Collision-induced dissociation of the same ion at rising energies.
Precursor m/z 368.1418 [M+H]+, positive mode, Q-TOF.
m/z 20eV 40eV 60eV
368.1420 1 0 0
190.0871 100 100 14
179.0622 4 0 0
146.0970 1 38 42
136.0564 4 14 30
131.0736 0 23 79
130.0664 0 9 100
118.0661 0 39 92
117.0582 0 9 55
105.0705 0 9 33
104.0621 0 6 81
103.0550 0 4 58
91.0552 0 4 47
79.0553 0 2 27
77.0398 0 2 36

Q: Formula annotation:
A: C20H18FN3O3
Q: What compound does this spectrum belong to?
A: 5-fluoro-N-{1-[3-(2-oxo-1,3-oxazolidin-3-yl)phenyl]ethyl}-1H-indole-2-carboxamide
Q: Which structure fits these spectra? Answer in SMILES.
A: CC(NC(=O)c1cc2cc(F)ccc2[nH]1)c1cccc(N2CCOC2=O)c1
